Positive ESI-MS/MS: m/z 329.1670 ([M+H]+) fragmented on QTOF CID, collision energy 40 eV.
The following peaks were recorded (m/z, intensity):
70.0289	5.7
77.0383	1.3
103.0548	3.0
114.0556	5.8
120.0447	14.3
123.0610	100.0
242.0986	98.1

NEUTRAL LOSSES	C4H9NO (morpholine) to 242.0986
FORMULA	C19H21FN2O2
NAME	N-[(5-fluoro-2-methylphenyl)methyl]-4-(morpholine-4-carbonyl)aniline
SMILES	Cc1ccc(F)cc1CNc1ccc(C(=O)N2CCOCC2)cc1
